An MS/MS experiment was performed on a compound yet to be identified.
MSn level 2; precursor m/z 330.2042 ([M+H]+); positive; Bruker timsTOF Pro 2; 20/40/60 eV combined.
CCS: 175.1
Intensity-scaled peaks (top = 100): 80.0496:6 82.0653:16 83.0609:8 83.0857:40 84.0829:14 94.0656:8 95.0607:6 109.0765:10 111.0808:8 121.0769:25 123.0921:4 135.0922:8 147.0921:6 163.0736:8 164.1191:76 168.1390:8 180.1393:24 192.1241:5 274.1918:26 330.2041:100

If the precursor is [M+H]+, then M = 330.2042 - 1.0073 = 329.1969 Da.
Note: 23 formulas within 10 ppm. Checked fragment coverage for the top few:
C16H23N7O +1.6 ppm, 96%
C13H24FN7O2 -1.9 ppm, 93%
C14H28N5O2P -3.5 ppm, 96%
C15H27N3O5 +5.6 ppm, 91%
Parsimony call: C16H23N7O (+1.6 ppm, RDBE 9) beats C14H28N5O2P, which covers the fragments equally but needs more heteroatom kinds.
Interpretation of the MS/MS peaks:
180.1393 C11H18NO+, loss of C5H6N6
121.0769 C7H9N2+, loss of C9H15N5O
84.0829 C5H10N+, loss of C11H14N6O
83.0857 C6H11+, loss of C10H13N7O
82.0653 C5H8N+, loss of C11H16N6O
Record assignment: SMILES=O=C(CC1CCCC1)N1CCCN(c2ccc3nnnn3n2)CC1; formula=C16H23N7O
